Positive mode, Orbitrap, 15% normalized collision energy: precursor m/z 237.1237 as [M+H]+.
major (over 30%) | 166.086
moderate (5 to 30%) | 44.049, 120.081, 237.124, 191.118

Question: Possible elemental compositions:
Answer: C12H16N2O3 (+1.4 ppm), C10H18F2N2S (+2.3 ppm), C9H17FN2O4 (-3.4 ppm)
Question: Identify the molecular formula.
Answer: C12H16N2O3
Question: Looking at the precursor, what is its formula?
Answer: C12H17N2O3+
Question: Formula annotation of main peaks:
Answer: 191.118 C11H15N2O+; 166.086 C9H12NO2+; 120.081 C8H10N+; 44.049 C2H6N+
Question: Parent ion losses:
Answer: CH2O2 (formic acid (or H2O + CO)) to 191.118
Question: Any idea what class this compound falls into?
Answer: Amino acids, peptides, and analogues
Question: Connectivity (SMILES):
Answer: CC(N)C(=O)NC(Cc1ccccc1)C(=O)O
Question: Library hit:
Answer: Ala-phe
